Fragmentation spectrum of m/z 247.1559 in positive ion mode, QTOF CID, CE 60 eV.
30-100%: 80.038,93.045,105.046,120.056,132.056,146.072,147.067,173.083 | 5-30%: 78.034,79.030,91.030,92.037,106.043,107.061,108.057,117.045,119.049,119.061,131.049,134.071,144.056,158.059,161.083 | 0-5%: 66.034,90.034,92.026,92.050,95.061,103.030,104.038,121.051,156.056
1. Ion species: [M+H]+
2. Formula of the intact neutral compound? C13H18N4O
3. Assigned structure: C=CCN(CCOC)c1nccn2nc(C)cc12
